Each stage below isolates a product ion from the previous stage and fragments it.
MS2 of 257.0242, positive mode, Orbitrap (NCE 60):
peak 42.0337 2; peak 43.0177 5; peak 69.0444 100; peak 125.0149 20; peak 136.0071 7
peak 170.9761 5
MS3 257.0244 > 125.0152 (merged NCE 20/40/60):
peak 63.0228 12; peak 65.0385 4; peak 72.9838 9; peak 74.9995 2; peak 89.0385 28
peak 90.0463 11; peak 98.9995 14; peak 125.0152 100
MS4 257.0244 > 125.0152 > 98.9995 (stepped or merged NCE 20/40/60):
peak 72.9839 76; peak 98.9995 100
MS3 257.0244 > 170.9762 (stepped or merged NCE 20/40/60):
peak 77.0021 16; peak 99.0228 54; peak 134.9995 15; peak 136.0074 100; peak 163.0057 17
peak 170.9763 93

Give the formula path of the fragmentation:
C11H11Cl2N2O+ -(C4H5ClN2O)-> C7H6Cl+ -(C2H2)-> C5H4Cl+
C11H11Cl2N2O+ -(C3H6N2O)-> C8H5Cl2+
{"adduct": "[M+H]+", "formula": "C11H10Cl2N2O", "smiles": "c1cn(CC(O)c2ccc(Cl)cc2Cl)cn1"}
